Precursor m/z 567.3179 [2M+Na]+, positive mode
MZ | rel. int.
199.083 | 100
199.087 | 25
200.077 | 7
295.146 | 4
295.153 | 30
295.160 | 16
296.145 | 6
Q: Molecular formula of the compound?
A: C15H20N4O
Q: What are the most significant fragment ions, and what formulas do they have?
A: 295.153 C15H20N4NaO+, 199.083 C10H12N2NaO+
Q: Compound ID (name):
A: 3-(3,5-dimethyl-1H-pyrazol-1-yl)-N-(4-methylpyridin-2-yl)butanamide
Q: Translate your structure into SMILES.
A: n1c(C)cc(C)n1C(C)CC(=O)Nc1cc(C)ccn1
Q: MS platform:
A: Bruker timsTOF Pro 2
Q: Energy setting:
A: 40 eV
Q: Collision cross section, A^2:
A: 250.4
